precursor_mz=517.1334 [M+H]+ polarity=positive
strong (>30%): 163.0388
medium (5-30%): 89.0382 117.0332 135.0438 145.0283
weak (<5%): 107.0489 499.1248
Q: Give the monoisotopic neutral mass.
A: 516.1268
Q: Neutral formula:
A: C25H24O12
Q: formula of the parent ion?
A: C25H25O12+
Q: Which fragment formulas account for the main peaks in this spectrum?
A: 163.0388 C9H7O3+, 145.0283 C9H5O2+, 135.0438 C8H7O2+, 117.0332 C8H5O+, 89.0382 C7H5+
Q: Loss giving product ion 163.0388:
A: C16H18O9
Q: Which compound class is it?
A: Organic oxygen compounds > Organooxygen compounds > Alcohols and polyols
Q: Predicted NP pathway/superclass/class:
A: Shikimates and Phenylpropanoids / Phenylpropanoids (C6-C3) / Cinnamic acids and derivatives
Q: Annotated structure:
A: O=C(C=Cc1ccc(O)c(O)c1)OC1CC(O)(C(=O)O)CC(O)C1OC(=O)C=Cc1ccc(O)c(O)c1
Q: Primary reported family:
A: Asteraceae
Q: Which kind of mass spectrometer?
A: Orbitrap ID-X
Q: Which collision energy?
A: NCE 15/20/60 merged
